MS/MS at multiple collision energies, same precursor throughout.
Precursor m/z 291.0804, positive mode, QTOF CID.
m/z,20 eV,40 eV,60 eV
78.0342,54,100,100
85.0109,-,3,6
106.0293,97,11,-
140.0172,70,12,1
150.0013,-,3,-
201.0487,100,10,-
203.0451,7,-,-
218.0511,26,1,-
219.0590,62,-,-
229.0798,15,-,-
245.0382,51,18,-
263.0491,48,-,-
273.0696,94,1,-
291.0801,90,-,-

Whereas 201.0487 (C11H9N2S+) is the most intense fragment under gentle conditions, 78.0342 (C5H4N+) prevails under harsh ones.
What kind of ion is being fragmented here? [M+H]+
Peak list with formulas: 273.0696 C14H13N2O2S+, 263.0491 C12H11N2O3S+, 245.0382 C12H9N2O2S+, 219.0590 C11H11N2OS+, 218.0511 C11H10N2OS+, 201.0487 C11H9N2S+, 140.0172 C6H6NOS+, 106.0293 C6H4NO+
Best-fit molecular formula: C14H14N2O3S
Structure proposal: CCOC(=O)c1sc(NC(=O)c2ccccn2)cc1C
